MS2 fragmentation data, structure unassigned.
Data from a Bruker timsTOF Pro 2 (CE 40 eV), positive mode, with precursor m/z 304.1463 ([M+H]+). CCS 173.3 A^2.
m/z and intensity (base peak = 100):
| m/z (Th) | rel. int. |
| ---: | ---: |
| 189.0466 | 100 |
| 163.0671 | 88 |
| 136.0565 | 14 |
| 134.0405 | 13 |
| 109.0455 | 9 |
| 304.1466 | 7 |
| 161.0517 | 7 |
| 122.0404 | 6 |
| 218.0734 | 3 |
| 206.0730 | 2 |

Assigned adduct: [M+H]+. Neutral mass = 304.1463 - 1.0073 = 303.1390 Da.
27 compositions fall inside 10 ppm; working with C16H18FN3O2 (+2.4 ppm; RDBE 9).
Going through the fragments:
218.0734 C11H9FN3O+, loss of C5H10O
189.0466 C10H6FN2O+, loss of C6H13NO
163.0671 C9H8FN2+, loss of C7H11NO2
161.0517 C9H6FN2+, loss of C7H13NO2
109.0455 C7H6F+, loss of C9H13N3O2; fluorobenzyl
These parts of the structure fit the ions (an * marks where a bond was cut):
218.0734 *CNC(=O)c1cncn1-c1ccc(F)cc1
189.0466 *C(=O)c1cncn1-c1ccc(F)cc1
163.0671 *c1cncn1-c1ccc(F)cc1
161.0517 *c1cncn1-c1ccc(F)cc1
Answer: 1-(4-fluorophenyl)-N-[(oxan-3-yl)methyl]-1H-imidazole-5-carboxamide; C16H18FN3O2; O=C(NCC1CCCOC1)c1cncn1-c1ccc(F)cc1
Chiral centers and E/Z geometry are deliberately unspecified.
